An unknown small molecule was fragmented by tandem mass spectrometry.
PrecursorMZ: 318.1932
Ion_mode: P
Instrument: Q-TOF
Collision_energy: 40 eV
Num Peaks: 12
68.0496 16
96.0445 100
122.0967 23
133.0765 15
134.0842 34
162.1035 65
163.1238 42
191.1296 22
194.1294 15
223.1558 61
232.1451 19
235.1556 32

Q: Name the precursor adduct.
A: [M+H]+
Q: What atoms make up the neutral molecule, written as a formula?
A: C16H23N5O2
Q: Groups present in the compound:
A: methoxy; tertiary amine; pyrrolidine
Q: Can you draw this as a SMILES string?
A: COCc1n[nH]c(C2CN(Cc3coc(C)n3)CC2C2CC2)n1
